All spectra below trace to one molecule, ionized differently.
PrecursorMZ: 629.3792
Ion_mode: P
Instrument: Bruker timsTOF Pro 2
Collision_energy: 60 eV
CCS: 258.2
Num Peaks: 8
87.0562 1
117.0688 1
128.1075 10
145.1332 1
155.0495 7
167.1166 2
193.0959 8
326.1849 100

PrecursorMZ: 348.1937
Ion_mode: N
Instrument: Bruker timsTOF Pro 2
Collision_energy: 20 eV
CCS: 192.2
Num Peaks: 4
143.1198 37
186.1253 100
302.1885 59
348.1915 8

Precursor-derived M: 303.1950 from 629.3792 as [2M+Na]+, 303.1955 from 348.1937 as [M+HCOO]-.
FORMULA	C17H25N3O2
FRAGMENTS	from the [2M+Na]+ precursor, 326.1849 C17H25N3NaO2+, 193.0959 C8H14N2NaO2+, 128.1075 C7H14NO+
SMILES	CC(C)(C)C(=O)NCCNC(=O)NC1Cc2ccccc2C1
